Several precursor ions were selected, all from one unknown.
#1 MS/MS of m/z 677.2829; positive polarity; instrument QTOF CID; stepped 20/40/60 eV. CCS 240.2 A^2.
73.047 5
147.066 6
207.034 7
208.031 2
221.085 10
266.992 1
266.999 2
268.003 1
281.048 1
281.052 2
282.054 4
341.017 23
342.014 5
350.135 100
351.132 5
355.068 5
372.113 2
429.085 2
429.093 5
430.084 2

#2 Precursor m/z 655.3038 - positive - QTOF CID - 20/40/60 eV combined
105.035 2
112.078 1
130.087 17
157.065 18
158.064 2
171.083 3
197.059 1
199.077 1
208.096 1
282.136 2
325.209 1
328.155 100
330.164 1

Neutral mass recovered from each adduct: 327.1468 from 677.2829 as [2M+Na]+; 327.1483 from 655.3038 as [2M+H]+.
FORMULA: C19H21NO4
FRAGMENTS: from the [2M+Na]+ precursor, 350.135 C19H21NNaO4+; 221.085 C15H11NO+
SMILES: CC1(C(=O)O)CCN(C(=O)CCc2ccc(-c3ccccc3)o2)C1
